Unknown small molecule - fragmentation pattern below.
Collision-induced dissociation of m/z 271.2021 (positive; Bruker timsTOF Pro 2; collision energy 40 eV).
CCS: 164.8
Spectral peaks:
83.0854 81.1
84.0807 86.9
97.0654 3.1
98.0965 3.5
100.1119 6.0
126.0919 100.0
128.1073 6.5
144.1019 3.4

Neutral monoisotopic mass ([M+H]+): 271.2021 - 1.0073 = 270.1948 Da
We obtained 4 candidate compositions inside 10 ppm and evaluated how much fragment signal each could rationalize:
C14H26N2O3 +1.8 ppm, 100%
C12H23FN6 -7.4 ppm, 63%
C7H23FN8O2 +7.5 ppm, 2%
C14H26F4 -8.3 ppm, 0%
With C14H26N2O3, the peak at m/z 144.1019 becomes C7H14NO2+; with C12H23FN6 it stays unassigned.
In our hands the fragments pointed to C14H26N2O3: +1.8 ppm, RDBE 3.
Top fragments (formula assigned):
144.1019 C7H14NO2+, loss of C7H13NO
128.1073 C7H14NO+, loss of C7H13NO2
126.0919 C7H12NO+, loss of C7H15NO2
100.1119 C6H14N+, loss of C8H13NO3
98.0965 C6H12N+, loss of C8H15NO3
97.0654 C6H9O+, loss of C8H18N2O2
84.0807 C5H10N+, loss of C9H17NO3
83.0854 C6H11+, loss of C8H16N2O3
We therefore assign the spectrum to CCC(CC)(CNC(=O)N1CCCC1(C)C)C(=O)O, a compound of formula C14H26N2O3.
